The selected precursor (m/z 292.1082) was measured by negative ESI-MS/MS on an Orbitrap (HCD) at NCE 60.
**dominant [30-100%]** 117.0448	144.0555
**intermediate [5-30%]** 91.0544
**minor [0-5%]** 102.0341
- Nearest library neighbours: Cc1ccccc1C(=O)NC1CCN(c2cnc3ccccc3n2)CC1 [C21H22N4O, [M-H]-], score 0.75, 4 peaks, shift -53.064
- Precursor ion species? [M-H]-
- Candidate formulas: C9H19N5O4S (-1.0 ppm), C14H19ClF3N (-1.1 ppm), C10H12FN9O (+2.0 ppm), C17H15N3O2 (-3.2 ppm), C10H20N3O5P (+4.8 ppm); 13 CHNOPSFCl formulas within 5 ppm
- Formula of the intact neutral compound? C17H15N3O2
- formula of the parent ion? C17H14N3O2-
- What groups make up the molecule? carboxylic acid, benzene ring, pyrimidine
- Best-matching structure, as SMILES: O=C(O)C(Cc1ccccc1)Nc1ncnc2ccccc12
